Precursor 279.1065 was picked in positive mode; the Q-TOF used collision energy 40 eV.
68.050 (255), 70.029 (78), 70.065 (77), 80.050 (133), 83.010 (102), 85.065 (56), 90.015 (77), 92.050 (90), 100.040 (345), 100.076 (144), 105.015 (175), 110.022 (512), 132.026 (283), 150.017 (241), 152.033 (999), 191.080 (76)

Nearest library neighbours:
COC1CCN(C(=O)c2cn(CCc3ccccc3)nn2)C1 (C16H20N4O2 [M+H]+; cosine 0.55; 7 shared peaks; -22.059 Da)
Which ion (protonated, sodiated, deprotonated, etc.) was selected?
[M+H]+
Molecular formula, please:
C10H13F3N4O2
Peak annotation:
100.076 C5H10NO+; 100.040 C4H6NO2+; 68.050 C4H6N+
Do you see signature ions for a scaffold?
70.065 = pyrrolinium (proline/pyrrolidine immonium)
Structure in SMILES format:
COC1CCN(C(=O)c2cn(CC(F)(F)F)nn2)C1
